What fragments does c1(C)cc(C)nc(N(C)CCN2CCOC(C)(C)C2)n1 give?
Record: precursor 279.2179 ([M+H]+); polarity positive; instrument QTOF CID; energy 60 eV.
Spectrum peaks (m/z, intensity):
5-30%: 67.030, 80.050 [C5H6N+], 82.066 [C5H8N+], 94.065 [C6H8N+], 108.081 [C7H10N+], 109.077 [C6H9N2+], 121.076 [C7H9N2+], 122.084 [C7H10N2+], 124.087 [C6H10N3+], 135.092 [C8H11N2+], 136.087 [C7H10N3+], 138.103 [C7H12N3+]
30-100%: 107.061 [C6H7N2+], 123.092 [C7H11N2+], 148.088 [C8H10N3+], 164.119 [C9H14N3+]
Ion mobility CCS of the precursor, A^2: 163.9
